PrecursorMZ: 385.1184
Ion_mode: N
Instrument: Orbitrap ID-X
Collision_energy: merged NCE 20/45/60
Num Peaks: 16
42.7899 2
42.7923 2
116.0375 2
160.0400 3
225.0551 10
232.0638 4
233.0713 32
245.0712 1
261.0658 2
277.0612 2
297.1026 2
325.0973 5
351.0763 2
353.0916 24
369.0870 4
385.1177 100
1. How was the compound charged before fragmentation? [M-H]-
2. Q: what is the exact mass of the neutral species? 386.1267
3. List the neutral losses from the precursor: CH4O (methanol) to 353.0916
4. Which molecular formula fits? C23H18N2O4
5. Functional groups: phenol; methoxy; benzene ring; pyrimidine
6. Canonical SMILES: COc1ccccc1-n1c(C=Cc2ccc(O)c(O)c2)nc2ccccc2c1=O
